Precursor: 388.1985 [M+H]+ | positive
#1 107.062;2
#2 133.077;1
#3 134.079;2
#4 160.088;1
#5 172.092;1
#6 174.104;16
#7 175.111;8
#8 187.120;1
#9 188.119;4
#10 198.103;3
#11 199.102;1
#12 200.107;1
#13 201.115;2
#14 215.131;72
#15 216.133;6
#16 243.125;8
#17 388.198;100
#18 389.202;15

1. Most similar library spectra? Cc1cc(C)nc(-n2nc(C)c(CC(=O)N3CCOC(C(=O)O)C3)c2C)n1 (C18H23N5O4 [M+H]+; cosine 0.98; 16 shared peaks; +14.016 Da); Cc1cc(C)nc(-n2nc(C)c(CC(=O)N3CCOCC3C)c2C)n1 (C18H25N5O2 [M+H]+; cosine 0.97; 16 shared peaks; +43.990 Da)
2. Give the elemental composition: C19H25N5O4
3. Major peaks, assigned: 243.125 C13H15N4O+; 215.131 C12H15N4+; 198.103 C12H12N3+; 188.119 C11H14N3+; 174.104 C10H12N3+
4. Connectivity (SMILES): Cc1cc(C)nc(-n2nc(C)c(CC(=O)N3CCOC(CC(=O)O)C3)c2C)n1
5. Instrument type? Bruker timsTOF Pro 2
6. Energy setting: stepped 20/40/60 eV
7. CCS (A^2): 198.8
